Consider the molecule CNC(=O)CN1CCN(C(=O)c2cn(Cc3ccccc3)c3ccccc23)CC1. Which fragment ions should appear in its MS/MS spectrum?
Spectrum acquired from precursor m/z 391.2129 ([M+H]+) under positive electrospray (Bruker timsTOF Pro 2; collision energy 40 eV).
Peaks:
mass_to_charge = [91.0545,206.0973,234.0924]
RelativeIntensity = [0.86,0.05,1.00]
annotation = ["C7H7+","C15H12N+","C16H12NO+"]
Collision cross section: 206.9
